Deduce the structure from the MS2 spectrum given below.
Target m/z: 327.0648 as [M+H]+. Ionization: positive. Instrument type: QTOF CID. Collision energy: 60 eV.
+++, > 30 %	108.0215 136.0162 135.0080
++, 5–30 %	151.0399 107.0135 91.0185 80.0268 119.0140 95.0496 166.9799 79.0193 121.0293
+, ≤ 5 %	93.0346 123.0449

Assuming [M+H]+, subtracting the adduct gives 327.0648 - 1.0073 = 326.0575 Da for the neutral.
103 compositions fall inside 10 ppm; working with C13H14N2O6S (+0.8 ppm; RDBE 8).
Going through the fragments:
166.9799 C7H3O3S+, loss of C6H12N2O3
151.0399 C8H7O3+, loss of C5H8N2O3S
135.0080 C7H3O3+, loss of C6H12N2O3S
119.0140 C7H3O2+, loss of C6H12N2O4S
108.0215 C6H4O2+, loss of C7H11N2O4S
107.0135 C6H3O2+, loss of C7H12N2O4S
95.0496 C6H7O+, loss of C7H8N2O5S
91.0185 C6H3O+, loss of C7H12N2O5S
80.0268 C5H4O+, loss of C8H11N2O5S
Which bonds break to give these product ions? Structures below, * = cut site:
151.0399 *c1ccc(O)c(C(=O)OC)c1
135.0080 *OC(=O)c1cc(*)ccc1O
119.0140 *C(=O)c1cc(*)ccc1O
95.0496 *c1ccc(O)c(*)c1
Verdict: methyl 5-[(3,5-dimethyl-1,2-oxazol-4-yl)sulfamoyl]-2-hydroxybenzoate, formula C13H14N2O6S, SMILES COC(=O)c1cc(S(=O)(=O)Nc2c(C)noc2C)ccc1O.
